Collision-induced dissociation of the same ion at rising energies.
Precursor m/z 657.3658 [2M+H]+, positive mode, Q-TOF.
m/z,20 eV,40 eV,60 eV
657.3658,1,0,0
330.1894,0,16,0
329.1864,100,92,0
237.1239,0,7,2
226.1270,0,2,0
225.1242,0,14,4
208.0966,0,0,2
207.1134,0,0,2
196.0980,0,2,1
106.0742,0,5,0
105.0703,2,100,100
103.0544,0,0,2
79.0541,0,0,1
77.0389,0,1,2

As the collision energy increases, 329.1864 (C19H25N2O3+) gives way to 105.0703 (C8H9+) as the dominant ion.
What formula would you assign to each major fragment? 329.1864 C19H25N2O3+, 225.1242 C11H17N2O3+, 105.0703 C8H9+
Provide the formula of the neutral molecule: C19H24N2O3
Elucidated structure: Cc1ccc(CN2CC(C(=O)N3CC(O)(C4CC4)C3)CC2=O)cc1
